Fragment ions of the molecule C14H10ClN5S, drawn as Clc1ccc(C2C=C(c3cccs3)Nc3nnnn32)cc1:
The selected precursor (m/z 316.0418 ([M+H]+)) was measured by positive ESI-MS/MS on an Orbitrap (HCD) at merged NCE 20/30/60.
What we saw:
strong (>30%): 109.0102 138.0101 139.0055 273.0248 316.0416
medium (5-30%): 80.0491 97.0103 110.0056 124.0211 129.0098 137.0149 165.0212 179.0366 246.0137 259.0215 288.0355
